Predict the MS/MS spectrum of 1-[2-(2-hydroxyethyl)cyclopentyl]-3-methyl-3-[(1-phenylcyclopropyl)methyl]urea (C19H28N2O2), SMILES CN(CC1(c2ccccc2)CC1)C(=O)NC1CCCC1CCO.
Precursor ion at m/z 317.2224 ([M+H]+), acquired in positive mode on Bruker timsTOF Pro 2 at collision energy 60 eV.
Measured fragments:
**30-100%** 91.0546	103.0546
**5-30%** 77.0390	115.0547	116.0624	128.0622	129.0703	130.0668	131.0729	131.0859	132.0820	133.0886	158.0606	159.0676	173.0840
**0-5%** 160.0746
Ion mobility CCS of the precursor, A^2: 172.5
